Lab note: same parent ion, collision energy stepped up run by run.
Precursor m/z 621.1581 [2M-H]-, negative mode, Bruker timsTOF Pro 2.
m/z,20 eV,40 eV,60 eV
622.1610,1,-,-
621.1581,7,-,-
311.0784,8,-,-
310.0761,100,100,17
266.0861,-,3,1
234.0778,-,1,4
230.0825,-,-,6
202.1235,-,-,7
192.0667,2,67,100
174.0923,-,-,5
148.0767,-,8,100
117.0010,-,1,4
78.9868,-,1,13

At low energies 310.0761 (C14H16NO5S-) dominates the spectrum; 192.0667 (C10H10NO3-) does so at high energies.
FRAGMENTS: 310.0761 C14H16NO5S-; 192.0667 C10H10NO3-; 148.0767 C9H10NO-; 78.9868 CH3O2S-
FORMULA: C14H17NO5S
SMILES: O=S1(=O)CCC(NC(=O)CCc2ccc(C(=O)O)cc2)C1
NAME: 4-{2-[(1,1-dioxo-1lambda6-thiolan-3-yl)carbamoyl]ethyl}benzoic acid
